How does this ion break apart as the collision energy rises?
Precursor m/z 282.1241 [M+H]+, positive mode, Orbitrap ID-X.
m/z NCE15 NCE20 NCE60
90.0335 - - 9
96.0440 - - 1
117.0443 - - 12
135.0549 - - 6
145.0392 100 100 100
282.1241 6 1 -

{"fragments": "145.0392 C8H5N2O+, 117.0443 C7H5N2+", "formula": "C16H15N3O2", "smiles": "COc1cc(C)ccc1NC(=O)c1cnn2ccccc12"}
